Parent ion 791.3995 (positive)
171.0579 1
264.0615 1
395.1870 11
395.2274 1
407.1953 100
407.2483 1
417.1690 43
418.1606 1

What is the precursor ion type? [2M+Na]+. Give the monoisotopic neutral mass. 384.2049. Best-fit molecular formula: C22H28N2O4. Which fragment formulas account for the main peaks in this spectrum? 407.1953 C22H28N2NaO4+. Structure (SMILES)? COc1ccc(C(=O)NCC2(OC)CCCCC2)cc1OCc1ccncc1. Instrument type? Bruker timsTOF Pro 2. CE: stepped 20/40/60 eV. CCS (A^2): 275.5.
